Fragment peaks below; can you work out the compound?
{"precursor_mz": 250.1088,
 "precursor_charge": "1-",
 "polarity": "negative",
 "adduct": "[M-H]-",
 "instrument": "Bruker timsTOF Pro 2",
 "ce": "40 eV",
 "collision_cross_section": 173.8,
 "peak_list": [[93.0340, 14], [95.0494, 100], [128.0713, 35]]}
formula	C13H17NO4
smiles	CC1(C(=O)O)CCN(C(=O)CCc2ccco2)C1
